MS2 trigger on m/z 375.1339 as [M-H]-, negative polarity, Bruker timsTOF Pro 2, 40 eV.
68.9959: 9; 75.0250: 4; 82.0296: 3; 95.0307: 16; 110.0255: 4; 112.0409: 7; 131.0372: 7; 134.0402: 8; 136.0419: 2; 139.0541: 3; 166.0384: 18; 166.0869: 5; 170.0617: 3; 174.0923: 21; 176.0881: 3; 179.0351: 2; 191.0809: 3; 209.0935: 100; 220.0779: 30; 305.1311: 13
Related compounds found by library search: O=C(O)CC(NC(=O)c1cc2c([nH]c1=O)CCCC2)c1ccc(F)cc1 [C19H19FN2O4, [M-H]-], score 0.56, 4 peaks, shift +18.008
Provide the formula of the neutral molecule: C17H20F4N2O3
Report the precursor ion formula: C17H19F4N2O3-
Product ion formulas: 305.1311 C16H18FN2O3-, 220.0779 C12H11FNO2-, 209.0935 C10H13N2O3-, 174.0923 C11H12NO-, 95.0307 C6H4F-
m/z 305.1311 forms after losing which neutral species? CHF3
Determine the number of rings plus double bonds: 7
Q: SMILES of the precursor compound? C(NC(=O)c1ccccc1F)(C(=O)N1CCC(O)(C(F)(F)F)C1)C(C)C
